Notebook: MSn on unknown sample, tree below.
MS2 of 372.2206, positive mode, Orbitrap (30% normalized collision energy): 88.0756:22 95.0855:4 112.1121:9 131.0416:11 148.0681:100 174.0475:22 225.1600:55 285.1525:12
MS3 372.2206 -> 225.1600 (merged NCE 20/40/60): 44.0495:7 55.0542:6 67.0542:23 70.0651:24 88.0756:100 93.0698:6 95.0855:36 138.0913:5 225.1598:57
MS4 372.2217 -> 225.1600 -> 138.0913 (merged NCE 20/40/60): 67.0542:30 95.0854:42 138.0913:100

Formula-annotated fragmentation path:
C17H28F2N5O2+ -(C5H7F2N3)-> C12H21N2O2+ -(C4H9NO)-> C8H12NO+
Which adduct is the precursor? [M+H]+. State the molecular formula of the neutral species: C17H27F2N5O2. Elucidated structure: O=C(NCc1nccn1C(F)F)NCC1(N2CCOCC2)CCCCC1. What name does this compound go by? 3-{[1-(difluoromethyl)-1H-imidazol-2-yl]methyl}-1-{[1-(morpholin-4-yl)cyclohexyl]methyl}urea.
